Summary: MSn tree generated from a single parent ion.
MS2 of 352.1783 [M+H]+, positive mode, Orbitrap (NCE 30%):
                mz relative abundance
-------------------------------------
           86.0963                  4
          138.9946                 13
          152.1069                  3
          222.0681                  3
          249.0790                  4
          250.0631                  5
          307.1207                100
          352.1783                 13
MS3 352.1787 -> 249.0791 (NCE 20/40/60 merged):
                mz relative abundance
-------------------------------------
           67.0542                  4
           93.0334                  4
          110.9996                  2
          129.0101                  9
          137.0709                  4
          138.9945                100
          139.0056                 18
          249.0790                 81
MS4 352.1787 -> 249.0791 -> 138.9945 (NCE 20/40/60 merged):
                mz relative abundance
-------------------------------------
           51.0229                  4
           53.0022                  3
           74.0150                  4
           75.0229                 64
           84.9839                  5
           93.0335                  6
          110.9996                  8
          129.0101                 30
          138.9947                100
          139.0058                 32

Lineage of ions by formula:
C18H27ClN3O2+ -(C5H13NO)-> C13H14ClN2O+ -(C6H10N2)-> C7H4ClO+
Formula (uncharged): C18H26ClN3O2. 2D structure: CN(C)CCCNC(=O)C1CCN(C(=O)c2ccccc2Cl)CC1.
